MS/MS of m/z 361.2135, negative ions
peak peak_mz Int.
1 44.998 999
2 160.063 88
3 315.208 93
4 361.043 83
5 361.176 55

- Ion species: [M+HCOO]-
- What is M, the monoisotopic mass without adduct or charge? 316.2151
- Formula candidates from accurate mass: C19H28N2O2 (+0.7 ppm), C9H26F2N8O2 (+2.0 ppm), C14H29ClN6 (+3.4 ppm), C17H33O3P (-4.5 ppm); 7 CHNOPSFCl formulas within 5 ppm
- Molecular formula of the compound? C19H28N2O2
- Which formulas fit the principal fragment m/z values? 315.208 C19H27N2O2-
- List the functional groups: amide; pyrrolidine
- Write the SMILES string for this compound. CC(C)CC(C)C(=O)NC1CCN(C(=O)C2C=CC=CC=C2)C1
- Which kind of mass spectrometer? Orbitrap ID-X
- Energy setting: NCE 15/20/60 merged
